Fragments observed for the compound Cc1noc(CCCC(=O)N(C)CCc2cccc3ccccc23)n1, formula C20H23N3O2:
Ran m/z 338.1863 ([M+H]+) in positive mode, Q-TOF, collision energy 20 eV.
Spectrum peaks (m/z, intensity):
153.0666:100[C7H9N2O2+] 155.0863:17[C12H11+] 186.1288:25[C13H16N+] 338.1864:59[C20H24N3O2+]
